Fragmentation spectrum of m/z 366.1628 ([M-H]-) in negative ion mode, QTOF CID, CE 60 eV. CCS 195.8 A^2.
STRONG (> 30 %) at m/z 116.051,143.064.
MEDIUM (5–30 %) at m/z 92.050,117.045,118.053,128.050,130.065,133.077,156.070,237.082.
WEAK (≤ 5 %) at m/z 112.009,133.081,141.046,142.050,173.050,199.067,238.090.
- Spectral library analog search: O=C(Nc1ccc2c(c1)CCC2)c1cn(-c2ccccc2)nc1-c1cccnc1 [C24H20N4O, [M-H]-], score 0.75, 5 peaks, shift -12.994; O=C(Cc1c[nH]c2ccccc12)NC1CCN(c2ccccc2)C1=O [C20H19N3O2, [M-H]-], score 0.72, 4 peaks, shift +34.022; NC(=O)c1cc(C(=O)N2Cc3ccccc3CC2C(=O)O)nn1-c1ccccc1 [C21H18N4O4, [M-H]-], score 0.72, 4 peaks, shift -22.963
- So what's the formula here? C21H22FN3O2
- Formula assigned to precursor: C21H21FN3O2-
- Which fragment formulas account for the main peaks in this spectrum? 237.082 C15H10FN2-, 156.070 C10H8N2-, 128.050 C9H6N-, 92.050 C6H6N-
- Give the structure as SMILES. CC(C)C(NCc1cn(-c2ccccc2)nc1-c1ccc(F)cc1)C(=O)O
